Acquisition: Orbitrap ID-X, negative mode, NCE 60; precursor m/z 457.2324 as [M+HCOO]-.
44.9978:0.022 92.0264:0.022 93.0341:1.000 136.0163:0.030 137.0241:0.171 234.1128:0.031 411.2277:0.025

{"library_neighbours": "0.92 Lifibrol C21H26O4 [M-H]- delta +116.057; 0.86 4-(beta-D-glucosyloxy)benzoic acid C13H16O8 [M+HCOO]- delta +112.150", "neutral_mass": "412.2362", "formula": "C24H32N2O4", "rdbe": "10", "class": "Benzene and substituted derivatives / Benzoic acids and derivatives", "groups": "carboxylic acid, urea, benzene ring", "smiles": "O=C(NC1CCC(Oc2ccc(C(=O)O)cc2)CC1)NC12CC3CC(CC(C3)C1)C2", "name": "trans-AUCB"}
